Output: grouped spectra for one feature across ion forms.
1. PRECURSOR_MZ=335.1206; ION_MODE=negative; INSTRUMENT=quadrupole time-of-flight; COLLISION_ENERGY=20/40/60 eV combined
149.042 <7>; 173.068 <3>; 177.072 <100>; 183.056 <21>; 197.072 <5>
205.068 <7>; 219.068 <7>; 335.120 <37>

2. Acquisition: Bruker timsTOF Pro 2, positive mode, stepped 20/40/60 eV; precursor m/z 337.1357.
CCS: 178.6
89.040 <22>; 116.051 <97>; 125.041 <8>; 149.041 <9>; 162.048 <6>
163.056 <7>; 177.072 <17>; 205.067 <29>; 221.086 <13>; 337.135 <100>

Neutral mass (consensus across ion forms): 336.1279 from 335.1206 as [M-H]-, 336.1284 from 337.1357 as [M+H]+
FORMULA	C20H17FN2O2
FRAGMENTS	from the [M-H]- precursor, 205.068 C12H10FO2-; 197.072 C12H9N2O-; 183.056 C11H7N2O-; 177.072 C11H10FO-; 149.042 C9H6FO-
SMILES	N#Cc1ccc(CNC(=O)C2CC23CCOc2ccc(F)cc23)cc1
